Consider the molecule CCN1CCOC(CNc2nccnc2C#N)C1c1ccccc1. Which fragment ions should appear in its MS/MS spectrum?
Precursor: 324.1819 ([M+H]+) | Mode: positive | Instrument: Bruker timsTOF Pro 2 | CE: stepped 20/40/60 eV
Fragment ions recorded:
# 5-30%
72.082, 79.031, 91.055, 106.041, 235.098
# above 30% of base peak
133.052, 192.139, 204.139, 324.183
